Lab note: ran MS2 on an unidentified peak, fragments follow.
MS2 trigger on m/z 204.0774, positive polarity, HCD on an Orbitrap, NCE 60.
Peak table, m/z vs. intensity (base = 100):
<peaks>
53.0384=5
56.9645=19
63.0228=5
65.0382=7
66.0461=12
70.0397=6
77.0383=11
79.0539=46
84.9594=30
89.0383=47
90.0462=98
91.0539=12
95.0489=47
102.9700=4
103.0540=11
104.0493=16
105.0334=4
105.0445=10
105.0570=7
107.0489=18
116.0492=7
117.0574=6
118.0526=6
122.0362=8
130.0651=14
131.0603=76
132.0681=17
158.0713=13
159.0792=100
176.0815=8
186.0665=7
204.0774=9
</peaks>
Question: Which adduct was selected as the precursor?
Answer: [M+H]+
Question: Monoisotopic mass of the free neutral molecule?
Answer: 203.0695
Question: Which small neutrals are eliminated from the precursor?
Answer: CH2O2 (formic acid (or H2O + CO)) to 158.0713
Question: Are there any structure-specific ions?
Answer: 91.0539 = benzyl/tropylium, 77.0383 = phenyl
Question: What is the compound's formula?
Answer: C10H9N3O2
Question: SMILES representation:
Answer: O=C(O)Cc1ccc(-n2cnnc2)cc1
